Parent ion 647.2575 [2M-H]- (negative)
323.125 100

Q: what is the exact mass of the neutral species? 324.1321. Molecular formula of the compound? C15H20N2O6. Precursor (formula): C30H39N4O12-. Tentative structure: COCCN(CC(=O)O)C(=O)C1CC(=O)N(Cc2ccco2)C1. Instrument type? Bruker timsTOF Pro 2. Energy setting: 20 eV. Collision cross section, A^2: 242.4.
